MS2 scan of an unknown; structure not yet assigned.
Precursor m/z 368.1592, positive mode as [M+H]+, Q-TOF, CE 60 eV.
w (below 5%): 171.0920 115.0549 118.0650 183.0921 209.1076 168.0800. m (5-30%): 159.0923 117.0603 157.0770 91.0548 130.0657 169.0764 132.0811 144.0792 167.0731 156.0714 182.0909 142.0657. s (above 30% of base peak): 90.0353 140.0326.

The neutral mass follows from [M+H]+ as 368.1592 - 1.0073 = 367.1519 Da.
Mass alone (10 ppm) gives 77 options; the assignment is C18H20F3N3O2, error +3.2 ppm, RDBE 9.
Fragments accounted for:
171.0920 C11H11N2+, loss of C7H10F3NO2
169.0764 C11H9N2+, loss of C7H12F3NO2
167.0731 C12H9N+, loss of C6H12F3N2O2
142.0657 C7H9FNO+, loss of C11H12F2N2O
140.0326 C4H5F3NO+, loss of C14H16N2O
117.0603 C5H8FNO+, loss of C13H13F2N2O
91.0548 C7H7+, loss of C11H14F3N3O2
Putative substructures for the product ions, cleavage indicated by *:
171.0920 *C(*)c1ccnn1-c1ccccc1C
169.0764 *C(*)c1ccnn1-c1ccccc1C
140.0326 *C(=O)N(C)CC(F)(F)F
91.0548 *c1ccccc1C
Answer: C18H20F3N3O2, Cc1ccccc1-n1nccc1C1OCCC1C(=O)N(C)CC(F)(F)F
